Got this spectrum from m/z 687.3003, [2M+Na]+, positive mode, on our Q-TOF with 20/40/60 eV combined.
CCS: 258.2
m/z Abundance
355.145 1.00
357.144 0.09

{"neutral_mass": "332.1558", "formula": "C18H24N2O2S", "fragments": "355.145 C18H24N2NaO2S+"}
